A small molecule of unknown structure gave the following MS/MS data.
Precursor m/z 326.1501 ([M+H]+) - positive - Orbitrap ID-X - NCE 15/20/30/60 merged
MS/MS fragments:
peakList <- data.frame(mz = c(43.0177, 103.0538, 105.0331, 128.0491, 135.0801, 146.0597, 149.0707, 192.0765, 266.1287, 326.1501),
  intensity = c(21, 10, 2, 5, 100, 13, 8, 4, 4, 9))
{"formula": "C18H19N3O3", "smiles": "COC(C)(c1ccccc1)c1nc(-c2ccc(C)n(C)c2=O)no1"}
